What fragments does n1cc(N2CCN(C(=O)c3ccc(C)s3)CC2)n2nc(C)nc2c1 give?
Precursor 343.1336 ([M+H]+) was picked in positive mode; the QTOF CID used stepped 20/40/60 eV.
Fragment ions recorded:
m/z            abundance [%]
=============================
97.011         6
125.006        100
127.003        5
176.093        2
194.064        32
343.134        86
